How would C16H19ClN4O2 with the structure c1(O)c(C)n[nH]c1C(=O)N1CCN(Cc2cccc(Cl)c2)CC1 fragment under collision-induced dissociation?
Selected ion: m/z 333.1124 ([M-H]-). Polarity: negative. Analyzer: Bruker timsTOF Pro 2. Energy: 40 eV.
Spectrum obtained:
over 30% | 123.019
5 to 30% | 123.023
up to 5% | 116.052 122.034 333.114
Collision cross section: 188.7
